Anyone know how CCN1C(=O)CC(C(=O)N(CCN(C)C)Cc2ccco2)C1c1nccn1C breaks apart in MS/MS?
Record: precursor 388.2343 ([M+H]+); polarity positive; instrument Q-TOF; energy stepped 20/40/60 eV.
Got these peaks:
m=81.0342 i=999 [C5H5O+] / m=83.0611 i=36 [C4H7N2+] / m=138.0555 i=83 [C7H8NO2+] / m=138.1033 i=64 [C7H12N3+] / m=169.1339 i=75 [C9H17N2O+] / m=181.0977 i=35 [C9H13N2O2+] / m=192.1136 i=84 [C10H14N3O+] / m=220.1087 i=184 [C11H14N3O2+] / m=261.1238 i=635 [C14H17N2O3+] / m=306.1890 i=26 / m=343.1775 i=328 [C18H23N4O3+] / m=388.2351 i=860 [C20H30N5O3+]
Collision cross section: 188.3
